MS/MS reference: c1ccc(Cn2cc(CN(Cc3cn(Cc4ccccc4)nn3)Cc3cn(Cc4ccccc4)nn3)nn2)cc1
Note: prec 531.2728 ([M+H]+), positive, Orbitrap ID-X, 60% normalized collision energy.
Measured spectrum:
65.0384 [4] / 77.0384 [2] (C6H5+) / 91.0539 [100] (C7H7+)
104.0491 [11] / 115.0540 [9] / 116.0618 [4]
117.0696 [9] / 122.0711 [2] / 143.0727 [21]
144.0806 [31] / 145.0644 [2]
